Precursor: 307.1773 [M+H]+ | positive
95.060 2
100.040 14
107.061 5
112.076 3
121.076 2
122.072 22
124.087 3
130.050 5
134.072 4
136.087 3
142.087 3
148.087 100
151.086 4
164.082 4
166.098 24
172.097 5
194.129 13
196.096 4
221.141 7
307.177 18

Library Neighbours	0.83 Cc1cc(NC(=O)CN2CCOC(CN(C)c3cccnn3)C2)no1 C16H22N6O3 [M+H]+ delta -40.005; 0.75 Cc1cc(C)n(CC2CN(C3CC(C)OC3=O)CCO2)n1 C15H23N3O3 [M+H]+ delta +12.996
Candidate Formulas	C15H22N4O3 (+2.7 ppm), C13H24F2N4S (+3.4 ppm), C15H30O2S2 (+4.3 ppm); 16 CHNOPSFCl formulas within 10 ppm
Formula	C15H22N4O3
Rdbe	7
Smiles	CC1CC(N2CCOC(CN(C)c3cccnn3)C2)C(=O)O1
Instrument	Bruker timsTOF Pro 2
Collision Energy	40 eV
Ccs	166.3
